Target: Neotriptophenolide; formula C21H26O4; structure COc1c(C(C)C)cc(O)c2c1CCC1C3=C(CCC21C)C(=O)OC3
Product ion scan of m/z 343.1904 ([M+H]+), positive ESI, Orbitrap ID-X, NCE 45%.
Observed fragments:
163.0751 , 59
205.1221 , 65
240.1145 , 32
243.1380 , 28
255.1379 , 100
257.1527 , 27
282.0886 , 43
297.1855 , 34
